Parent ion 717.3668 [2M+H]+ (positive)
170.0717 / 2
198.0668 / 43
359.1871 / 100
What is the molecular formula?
C22H22N4O
Fragment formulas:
359.1871 C22H23N4O+; 198.0668 C11H8N3O+
Moieties:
amide; aniline nitrogen; benzene ring; pyrimidine
Structure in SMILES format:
CC1(Cc2ccccc2)CN(C(=O)c2cccc(Nc3ncccn3)c2)C1
Name:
N-[3-(3-benzyl-3-methylazetidine-1-carbonyl)phenyl]pyrimidin-2-amine
Which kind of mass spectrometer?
Bruker timsTOF Pro 2
CE:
stepped 20/40/60 eV
Collision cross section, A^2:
266.6
